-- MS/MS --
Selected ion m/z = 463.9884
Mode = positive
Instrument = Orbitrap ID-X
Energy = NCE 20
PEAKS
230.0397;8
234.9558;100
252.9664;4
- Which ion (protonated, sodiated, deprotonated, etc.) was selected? [M+H]+
- Mass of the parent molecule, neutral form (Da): 462.9811
- Candidate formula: C15H9ClF6NO5P
- Compound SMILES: O=C(Nc1cc(C(F)(F)F)cc(C(F)(F)F)c1)c1cc(Cl)ccc1OP(=O)(O)O
